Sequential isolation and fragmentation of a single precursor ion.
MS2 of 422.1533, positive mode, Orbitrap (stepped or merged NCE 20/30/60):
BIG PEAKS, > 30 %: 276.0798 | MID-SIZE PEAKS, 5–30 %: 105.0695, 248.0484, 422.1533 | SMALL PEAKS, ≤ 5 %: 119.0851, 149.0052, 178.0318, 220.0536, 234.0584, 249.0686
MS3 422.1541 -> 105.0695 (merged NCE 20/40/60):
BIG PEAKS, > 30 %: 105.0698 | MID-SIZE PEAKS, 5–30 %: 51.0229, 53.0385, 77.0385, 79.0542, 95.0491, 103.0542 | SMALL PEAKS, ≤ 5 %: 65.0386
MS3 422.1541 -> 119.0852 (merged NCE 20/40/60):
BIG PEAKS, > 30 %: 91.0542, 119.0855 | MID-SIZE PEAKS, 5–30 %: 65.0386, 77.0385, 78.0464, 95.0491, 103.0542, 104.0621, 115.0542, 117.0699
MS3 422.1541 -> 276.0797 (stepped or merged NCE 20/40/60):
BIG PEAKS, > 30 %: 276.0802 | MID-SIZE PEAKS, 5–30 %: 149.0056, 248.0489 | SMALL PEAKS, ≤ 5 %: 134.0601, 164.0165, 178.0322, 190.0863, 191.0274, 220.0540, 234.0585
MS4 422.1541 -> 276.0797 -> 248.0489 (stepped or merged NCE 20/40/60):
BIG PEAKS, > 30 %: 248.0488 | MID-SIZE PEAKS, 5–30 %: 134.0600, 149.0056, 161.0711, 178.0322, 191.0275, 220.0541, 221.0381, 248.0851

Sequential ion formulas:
C23H24N3O3S+ -(C15H15N3O3S)-> C8H9+
C23H24N3O3S+ -(C14H13N3O3S)-> C9H11+
C23H24N3O3S+ -(C10H10O)-> C13H14N3O2S+ -(C2H4)-> C11H10N3O2S+
Adduct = [M+H]+
Formula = C23H23N3O3S
Class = Benzoxazinones
Smiles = CCN1C(=O)COc2ccc(-c3csc(NC(=O)CCc4ccc(C)cc4)n3)cc21
